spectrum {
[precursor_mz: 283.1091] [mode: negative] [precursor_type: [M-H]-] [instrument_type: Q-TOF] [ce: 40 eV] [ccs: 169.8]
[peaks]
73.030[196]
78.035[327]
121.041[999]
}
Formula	C16H16N2O3
Fragments	121.041 C6H5N2O-; 78.035 C5H4N-; 73.030 C3H5O2-
Smiles	CC(C(=O)O)C(NC(=O)c1ccncc1)c1ccccc1
